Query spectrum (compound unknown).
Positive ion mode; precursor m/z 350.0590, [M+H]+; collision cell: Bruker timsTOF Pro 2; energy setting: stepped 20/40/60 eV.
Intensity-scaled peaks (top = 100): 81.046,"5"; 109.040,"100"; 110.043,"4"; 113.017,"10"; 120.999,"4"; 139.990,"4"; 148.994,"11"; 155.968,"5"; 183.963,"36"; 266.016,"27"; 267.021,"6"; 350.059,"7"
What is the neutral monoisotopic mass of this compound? 349.0513
What's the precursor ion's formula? C13H13ClN7OS+
Give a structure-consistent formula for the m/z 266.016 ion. C11H9ClN3OS+
Identify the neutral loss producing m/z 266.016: C2H4N4
Formula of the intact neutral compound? C13H12ClN7OS
Compound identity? N-{5-chloro-2-[(1-methyl-1H-1,2,3,4-tetrazol-5-yl)sulfanyl]phenyl}-1-methyl-1H-pyrazole-5-carboxamide
Tentative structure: Cn1nccc1C(=O)Nc1cc(Cl)ccc1Sc1nnnn1C
